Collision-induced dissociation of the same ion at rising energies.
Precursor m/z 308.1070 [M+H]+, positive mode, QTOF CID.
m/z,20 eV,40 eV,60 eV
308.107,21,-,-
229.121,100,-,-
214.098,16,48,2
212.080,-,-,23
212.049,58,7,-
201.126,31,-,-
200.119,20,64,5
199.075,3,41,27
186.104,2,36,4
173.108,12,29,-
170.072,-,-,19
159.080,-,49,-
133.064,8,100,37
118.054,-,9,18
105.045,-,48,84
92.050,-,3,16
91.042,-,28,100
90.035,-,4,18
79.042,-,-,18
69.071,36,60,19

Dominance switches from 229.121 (C13H15N3O+) to 91.042 (C6H5N+) across the collision energy range.
FRAGMENTS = 229.121 C13H15N3O+, 214.098 C12H12N3O+, 212.080 C12H10N3O+, 212.049 C8H10N3O2S+, 200.119 C12H14N3+, 186.104 C11H12N3+, 173.108 C11H13N2+, 170.072 C10H8N3+
FORMULA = C14H17N3O3S
SMILES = CC(c1nc(-c2cccc(NS(C)(=O)=O)c2)no1)C1CC1
NAME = N-{3-[5-(1-cyclopropylethyl)-1,2,4-oxadiazol-3-yl]phenyl}methanesulfonamide
